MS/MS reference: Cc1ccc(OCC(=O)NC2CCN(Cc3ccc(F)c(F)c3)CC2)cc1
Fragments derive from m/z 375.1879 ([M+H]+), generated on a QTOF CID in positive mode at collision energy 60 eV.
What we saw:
strong (>30%): 127.0361 [C7H5F2+]
medium (5-30%): 101.0207
weak (<5%): 82.0665 [C5H8N+] 107.0300
